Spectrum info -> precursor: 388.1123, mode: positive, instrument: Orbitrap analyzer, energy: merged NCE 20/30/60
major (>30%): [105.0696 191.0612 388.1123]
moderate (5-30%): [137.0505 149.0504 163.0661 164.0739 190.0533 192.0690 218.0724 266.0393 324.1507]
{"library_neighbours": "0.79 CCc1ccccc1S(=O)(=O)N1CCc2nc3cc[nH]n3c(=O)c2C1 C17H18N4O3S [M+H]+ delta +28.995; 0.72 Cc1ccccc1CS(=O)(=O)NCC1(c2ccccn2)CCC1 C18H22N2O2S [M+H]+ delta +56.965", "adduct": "[M+H]+", "formula": "C19H18FN3O3S", "smiles": "Cc1cccc(CS(=O)(=O)N2CCc3nc4ccc(F)cn4c(=O)c3C2)c1"}
